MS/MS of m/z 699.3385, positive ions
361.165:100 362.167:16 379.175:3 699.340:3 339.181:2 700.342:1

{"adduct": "[2M+Na]+", "neutral_mass": "338.1743", "formula": "C19H22N4O2", "fragments": "361.165 C19H22N4NaO2+", "instrument": "Bruker timsTOF Pro 2", "collision_energy": "20 eV", "ccs": "263.1"}
